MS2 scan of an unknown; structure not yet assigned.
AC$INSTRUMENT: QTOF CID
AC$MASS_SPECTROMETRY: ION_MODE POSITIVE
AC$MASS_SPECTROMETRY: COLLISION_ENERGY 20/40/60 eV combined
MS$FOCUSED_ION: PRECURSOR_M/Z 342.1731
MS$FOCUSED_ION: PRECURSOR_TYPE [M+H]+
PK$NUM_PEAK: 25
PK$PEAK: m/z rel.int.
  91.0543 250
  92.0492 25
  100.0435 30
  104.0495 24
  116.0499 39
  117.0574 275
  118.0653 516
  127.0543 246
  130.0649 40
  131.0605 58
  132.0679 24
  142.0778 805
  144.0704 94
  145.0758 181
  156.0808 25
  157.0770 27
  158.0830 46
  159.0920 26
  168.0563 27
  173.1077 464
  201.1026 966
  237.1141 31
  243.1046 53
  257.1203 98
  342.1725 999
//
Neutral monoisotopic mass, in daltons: 341.1652
Precursor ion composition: C18H21FN5O+
Fragment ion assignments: 201.1026 C12H13N2O+; 142.0778 C6H9FN3+; 118.0653 C8H8N+
Formula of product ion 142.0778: C6H9FN3+
Precursor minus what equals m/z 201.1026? C6H8FN3
Which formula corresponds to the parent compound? C18H20FN5O
DBE: 11
Which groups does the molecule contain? lactam; pyridine; pyrimidine; aryl fluoride
Name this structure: (4R,5S)-1-cyclopropyl-4-[(6-ethyl-5-fluoropyrimidin-4-yl)amino]-5-(pyridin-3-yl)pyrrolidin-2-one
Inferred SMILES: CCc1ncnc(NC2CC(=O)N(C3CC3)C2c2cccnc2)c1F
